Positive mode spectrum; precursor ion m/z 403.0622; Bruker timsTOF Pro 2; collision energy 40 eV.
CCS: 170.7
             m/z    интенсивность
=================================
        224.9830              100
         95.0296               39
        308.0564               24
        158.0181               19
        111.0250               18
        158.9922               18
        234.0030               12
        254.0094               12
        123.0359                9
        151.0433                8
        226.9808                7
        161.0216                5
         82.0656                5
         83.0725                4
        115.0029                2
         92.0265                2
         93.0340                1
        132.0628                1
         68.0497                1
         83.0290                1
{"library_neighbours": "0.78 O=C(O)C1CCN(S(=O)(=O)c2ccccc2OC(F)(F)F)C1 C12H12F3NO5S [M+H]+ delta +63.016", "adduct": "[M+H]+", "formula": "C13H17F3N2O5S2", "fragments": "308.0564 C12H13F3NO3S+; 254.0094 C8H7F3NO3S+; 234.0030 C8H6F2NO3S+; 224.9830 C7H4F3O3S+; 82.0656 C5H8N+", "groups": "sulfonamide; benzene ring; piperidine; trifluoromethyl", "smiles": "CS(=O)(=O)NC1CCCN(S(=O)(=O)c2ccccc2OC(F)(F)F)C1"}
